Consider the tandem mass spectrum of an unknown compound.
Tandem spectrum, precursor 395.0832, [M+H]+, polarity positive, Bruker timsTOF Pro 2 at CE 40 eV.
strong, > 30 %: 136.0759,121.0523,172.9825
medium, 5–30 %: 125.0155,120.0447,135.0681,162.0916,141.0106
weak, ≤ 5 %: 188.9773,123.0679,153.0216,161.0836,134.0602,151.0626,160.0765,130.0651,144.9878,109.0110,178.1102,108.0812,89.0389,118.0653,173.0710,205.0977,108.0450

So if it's [M+H]+, the molecule itself is 395.0832 - 1.0073 = 394.0759 Da.
212 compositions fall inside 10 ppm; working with C18H19ClN2O4S (+1.3 ppm; RDBE 10).
Consistent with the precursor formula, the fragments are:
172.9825 C7H6ClOS+, loss of C11H14N2O3
162.0916 C10H12NO+, loss of C8H8ClNO3S
136.0759 C8H10NO+, loss of C10H10ClNO3S
125.0155 C7H6Cl+, loss of C11H14N2O4S; chlorobenzyl
120.0447 C7H6NO+, loss of C11H14ClNO3S
Bond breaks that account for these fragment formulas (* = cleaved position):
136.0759 *CN(*)c1ccccc1OC
125.0155 *c1ccc(C)cc1Cl
120.0447 *N(*)c1ccccc1OC
Annotation: COc1ccccc1N1CCC(NS(=O)(=O)c2ccc(C)cc2Cl)C1=O, C18H19ClN2O4S
